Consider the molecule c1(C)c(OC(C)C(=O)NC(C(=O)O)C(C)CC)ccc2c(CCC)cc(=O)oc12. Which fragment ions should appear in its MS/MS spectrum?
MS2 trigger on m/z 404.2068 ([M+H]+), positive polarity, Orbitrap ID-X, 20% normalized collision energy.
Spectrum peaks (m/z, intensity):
358.2011	100
245.1171	55
86.0962	52
404.2067	31
219.1016	18
141.1147	15
112.1120	8
132.1019	6
158.1175	5
290.1388	5
273.1124	3
140.1065	2
